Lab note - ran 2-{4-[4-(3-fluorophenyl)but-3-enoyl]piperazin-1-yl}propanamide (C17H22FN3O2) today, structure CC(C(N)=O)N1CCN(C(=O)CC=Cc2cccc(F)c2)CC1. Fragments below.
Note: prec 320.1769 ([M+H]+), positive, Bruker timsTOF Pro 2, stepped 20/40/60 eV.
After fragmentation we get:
mz,intensity
275.156,100
113.107,81
320.178,62
135.061,55
158.129,42
115.054,25
133.045,14
109.045,13
Collision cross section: 178.8
